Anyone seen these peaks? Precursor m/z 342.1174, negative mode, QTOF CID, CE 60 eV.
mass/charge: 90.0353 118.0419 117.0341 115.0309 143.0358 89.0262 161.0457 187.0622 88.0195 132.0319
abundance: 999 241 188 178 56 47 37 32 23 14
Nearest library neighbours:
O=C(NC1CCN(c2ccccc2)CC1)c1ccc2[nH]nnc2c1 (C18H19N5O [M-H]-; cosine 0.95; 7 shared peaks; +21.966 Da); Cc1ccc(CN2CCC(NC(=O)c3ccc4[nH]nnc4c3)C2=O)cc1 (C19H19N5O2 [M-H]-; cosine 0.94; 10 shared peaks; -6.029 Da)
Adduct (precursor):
[M-H]-
Candidate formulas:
C17H15F2N5O (+0.6 ppm), C15H20F2N3O2P (-4.2 ppm), C16H19F2NO5 (+4.5 ppm), C15H21NO8 (-5.9 ppm), C13H26ClNO5S (+7.7 ppm); 64 CHNOPSFCl formulas within 10 ppm
Suggest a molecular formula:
C17H15F2N5O
Write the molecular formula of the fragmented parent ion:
C17H14F2N5O-
Which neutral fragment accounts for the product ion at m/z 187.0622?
C8H7F2N
Assigned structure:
O=C(NC1CCN(c2ccc(F)cc2F)C1)c1ccc2[nH]nnc2c1
